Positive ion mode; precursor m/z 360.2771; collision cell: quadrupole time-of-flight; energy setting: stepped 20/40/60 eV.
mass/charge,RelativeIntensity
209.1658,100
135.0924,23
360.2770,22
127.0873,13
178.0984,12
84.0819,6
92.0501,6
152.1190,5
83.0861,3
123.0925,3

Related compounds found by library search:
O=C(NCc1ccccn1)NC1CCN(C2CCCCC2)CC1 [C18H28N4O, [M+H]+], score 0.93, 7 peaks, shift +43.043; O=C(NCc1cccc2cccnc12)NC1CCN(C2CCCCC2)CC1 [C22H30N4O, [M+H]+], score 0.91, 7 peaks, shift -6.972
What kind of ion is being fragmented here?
[M+H]+
Give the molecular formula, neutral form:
C20H33N5O
What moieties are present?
tertiary amine, urea, pyridine, piperidine
Identify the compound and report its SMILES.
CN(C)c1ncccc1CNC(=O)NC1CCN(C2CCCCC2)CC1
